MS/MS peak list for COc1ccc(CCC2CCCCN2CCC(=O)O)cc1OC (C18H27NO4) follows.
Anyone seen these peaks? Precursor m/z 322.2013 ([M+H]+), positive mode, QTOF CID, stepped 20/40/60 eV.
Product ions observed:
#Ion m/z, Relative, annotation
91.0546, 28, C7H7+
98.0969, 148, C6H12N+
107.0495, 103, C7H7O+
135.0445, 38, C8H7O2+
136.0520, 24, C8H8O2+
151.0758, 506, C9H11O2+
177.0913, 36, C11H13O2+
191.1068, 25, C12H15O2+
231.1386, 26, C15H19O2+
262.1807, 72, C16H24NO2+
322.2021, 1000, C18H28NO4+
